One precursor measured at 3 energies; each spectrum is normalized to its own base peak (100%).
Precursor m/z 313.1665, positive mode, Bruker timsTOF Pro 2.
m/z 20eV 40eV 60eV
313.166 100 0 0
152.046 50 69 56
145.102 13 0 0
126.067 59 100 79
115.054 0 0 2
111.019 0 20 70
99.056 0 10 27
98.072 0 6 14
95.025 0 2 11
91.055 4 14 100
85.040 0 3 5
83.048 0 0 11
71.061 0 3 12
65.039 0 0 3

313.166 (C17H21N4O2+) dominates at low energy and 91.055 (C7H7+) at high energy.
1. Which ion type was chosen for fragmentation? [M+H]+
2. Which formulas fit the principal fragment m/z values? 152.046 C6H6N3O2+; 145.102 C11H13+; 126.067 C5H8N3O+; 98.072 C4H8N3+; 95.025 C4H3N2O+; 91.055 C7H7+; 83.048 C5H7O+
3. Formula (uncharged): C17H20N4O2
4. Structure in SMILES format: COc1ncncc1NC(=O)NC(Cc1ccccc1)C1CC1
